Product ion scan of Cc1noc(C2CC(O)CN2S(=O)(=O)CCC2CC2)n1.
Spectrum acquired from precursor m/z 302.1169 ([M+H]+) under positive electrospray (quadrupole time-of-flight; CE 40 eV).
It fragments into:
over 30%: 86.0603
5 to 30%: 68.0496,80.0495,136.1125,154.1232,200.0776
up to 5%: 100.0761,111.0544,112.0753,126.0919,134.0350,218.0838
Ion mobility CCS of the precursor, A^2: 168.3
